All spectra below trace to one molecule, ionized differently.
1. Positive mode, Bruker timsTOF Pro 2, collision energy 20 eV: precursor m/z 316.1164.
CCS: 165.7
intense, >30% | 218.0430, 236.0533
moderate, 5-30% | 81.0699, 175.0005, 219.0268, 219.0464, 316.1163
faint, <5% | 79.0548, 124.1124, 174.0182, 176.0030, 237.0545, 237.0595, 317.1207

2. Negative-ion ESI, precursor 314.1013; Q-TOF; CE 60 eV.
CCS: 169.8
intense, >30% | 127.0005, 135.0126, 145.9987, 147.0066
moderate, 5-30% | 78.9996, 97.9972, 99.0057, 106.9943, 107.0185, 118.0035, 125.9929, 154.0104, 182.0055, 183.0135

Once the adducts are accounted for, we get 315.1091 from 316.1164 as [M+H]+, 315.1086 from 314.1013 as [M-H]-.
From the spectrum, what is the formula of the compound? C15H16F3NO3
What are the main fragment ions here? from the [M-H]- precursor, 147.0066 C6H2F3O-; 145.9987 C6HF3O-; 127.0005 C6HF2O-; 99.0057 C5HF2-; 97.9972 C5F2-
Known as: 2,3,6-trifluoro-5-{9-oxa-6-azaspiro[4.5]decane-6-carbonyl}phenol
Best-matching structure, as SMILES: O=C(c1cc(F)c(F)c(O)c1F)N1CCOCC12CCCC2
